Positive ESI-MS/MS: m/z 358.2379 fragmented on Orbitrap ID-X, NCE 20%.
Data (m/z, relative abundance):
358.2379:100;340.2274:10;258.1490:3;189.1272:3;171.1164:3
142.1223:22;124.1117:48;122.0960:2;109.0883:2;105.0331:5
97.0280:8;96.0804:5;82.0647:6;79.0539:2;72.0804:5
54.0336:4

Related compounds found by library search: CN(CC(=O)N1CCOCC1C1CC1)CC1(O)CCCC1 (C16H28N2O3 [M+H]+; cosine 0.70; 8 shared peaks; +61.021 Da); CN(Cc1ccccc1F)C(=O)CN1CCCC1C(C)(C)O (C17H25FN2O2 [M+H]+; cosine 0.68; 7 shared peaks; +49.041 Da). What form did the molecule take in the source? [M+H]+. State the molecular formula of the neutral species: C22H31NO3. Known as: oxybutynin. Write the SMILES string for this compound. CCN(CC)CC#CCOC(=O)C(O)(c1ccccc1)C1CCCCC1.
